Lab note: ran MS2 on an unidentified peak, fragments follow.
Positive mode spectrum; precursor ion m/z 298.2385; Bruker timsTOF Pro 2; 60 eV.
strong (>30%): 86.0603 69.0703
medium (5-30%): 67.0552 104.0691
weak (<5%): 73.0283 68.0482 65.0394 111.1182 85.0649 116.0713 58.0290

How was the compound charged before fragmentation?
[M+H]+
What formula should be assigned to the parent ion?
C17H32NO3+
Q: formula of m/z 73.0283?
C3H5O2+
Neutral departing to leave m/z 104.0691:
C13H22O
Empirical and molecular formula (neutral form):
C17H31NO3
Structure, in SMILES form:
CC1CCCC(C)C1N(C)C(=O)CCOC1CCOCC1
